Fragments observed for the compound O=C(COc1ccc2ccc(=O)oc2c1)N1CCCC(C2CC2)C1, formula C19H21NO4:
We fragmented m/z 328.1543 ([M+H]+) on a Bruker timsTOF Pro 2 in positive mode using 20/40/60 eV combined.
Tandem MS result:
strong (>30%): 96.0810 [C6H10N+] 328.1551 [C19H22NO4+]
medium (5-30%): 89.0388 126.1281 [C8H16N+] 138.0918 [C8H12NO+] 145.0288 [C9H5O2+] 167.1306 [C10H17NO+] 175.0396 [C10H7O3+]
Ion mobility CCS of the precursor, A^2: 183.4
